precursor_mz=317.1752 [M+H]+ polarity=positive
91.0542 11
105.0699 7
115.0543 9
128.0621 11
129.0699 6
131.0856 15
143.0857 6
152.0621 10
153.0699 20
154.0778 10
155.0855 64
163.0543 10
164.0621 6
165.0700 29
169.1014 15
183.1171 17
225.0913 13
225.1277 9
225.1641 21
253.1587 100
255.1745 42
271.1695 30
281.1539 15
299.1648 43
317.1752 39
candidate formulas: C19H24O4 (+1.5 ppm), C12H21F5N4 (-2.3 ppm), C20H20N4 (-2.8 ppm), C13H25N4O3P (+4.7 ppm); 15 CHNOPSFCl formulas within 5 ppm
formula: C19H24O4
precursor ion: C19H25O4+
class: Dicarboxylic acids and derivatives
smiles: C=CC1(C)C=C2C(=O)OC(=O)C3=C(CCCC3(C)C)C2(O)CC1
instrument: Orbitrap ID-X, MSn scans merged into one pseudo-MS2
collision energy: stepped or merged NCE 20/30/40/60
